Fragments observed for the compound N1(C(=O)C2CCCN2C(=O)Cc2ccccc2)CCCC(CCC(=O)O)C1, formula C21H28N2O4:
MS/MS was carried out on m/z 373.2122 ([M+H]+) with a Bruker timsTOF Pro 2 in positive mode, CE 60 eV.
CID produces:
faint	140.107 158.118 216.103
moderate	96.081
intense	70.066 91.055
